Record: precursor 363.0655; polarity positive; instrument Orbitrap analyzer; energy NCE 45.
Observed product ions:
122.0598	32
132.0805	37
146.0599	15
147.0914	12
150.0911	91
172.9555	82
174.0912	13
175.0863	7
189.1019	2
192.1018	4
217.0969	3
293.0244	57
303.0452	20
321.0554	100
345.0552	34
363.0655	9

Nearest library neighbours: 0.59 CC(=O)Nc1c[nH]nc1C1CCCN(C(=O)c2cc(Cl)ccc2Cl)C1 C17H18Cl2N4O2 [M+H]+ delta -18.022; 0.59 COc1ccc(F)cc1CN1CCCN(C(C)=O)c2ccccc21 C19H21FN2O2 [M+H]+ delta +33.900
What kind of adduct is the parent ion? [M+H]+
Molecular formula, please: C18H16Cl2N2O2
Tentative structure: c1(Cl)ccc(C(=O)Nc2ccc3c(c2)N(C(C)=O)CCC3)c(Cl)c1
